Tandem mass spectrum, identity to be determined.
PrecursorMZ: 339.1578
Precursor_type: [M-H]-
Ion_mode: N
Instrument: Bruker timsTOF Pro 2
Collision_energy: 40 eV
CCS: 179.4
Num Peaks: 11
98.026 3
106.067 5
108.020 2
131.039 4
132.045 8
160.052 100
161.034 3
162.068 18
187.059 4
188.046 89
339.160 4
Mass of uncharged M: 340.1648
Formula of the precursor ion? C17H19N6O2-
Label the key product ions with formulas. 188.046 C9H6N3O2-, 162.068 C8H8N3O-, 160.052 C8H6N3O-
What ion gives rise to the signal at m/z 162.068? C8H8N3O-
The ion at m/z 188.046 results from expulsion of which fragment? C8H13N3
Which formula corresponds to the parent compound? C17H20N6O2
Rings/DBs: 11
What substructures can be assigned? amide; aniline nitrogen; pyridine; pyrazole; pyrimidine
Molecular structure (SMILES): Cc1cccc(NCCNC(=O)Cc2c(C)[nH]c3ccnn3c2=O)n1
Give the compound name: 2-{5-methyl-7-oxo-4H,7H-pyrazolo[1,5-a]pyrimidin-6-yl}-N-{2-[(6-methylpyridin-2-yl)amino]ethyl}acetamide
